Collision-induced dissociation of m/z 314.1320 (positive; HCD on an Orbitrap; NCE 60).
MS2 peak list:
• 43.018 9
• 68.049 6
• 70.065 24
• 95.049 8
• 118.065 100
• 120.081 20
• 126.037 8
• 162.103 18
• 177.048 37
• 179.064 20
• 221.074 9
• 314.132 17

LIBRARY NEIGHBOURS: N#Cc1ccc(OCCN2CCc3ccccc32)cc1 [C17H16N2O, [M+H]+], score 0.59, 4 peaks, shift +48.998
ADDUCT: [M+H]+
NEUTRAL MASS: 313.1249
FORMULA: C17H19N3OS
FRAGMENTS: 221.074 C11H13N2OS+, 179.064 C9H11N2S+, 177.048 C9H9N2S+, 70.065 C4H8N+, 43.018 C2H3O+
SMILES: CC(=O)c1c(N2CCCC2)nc(=S)n(-c2ccccc2)c1C
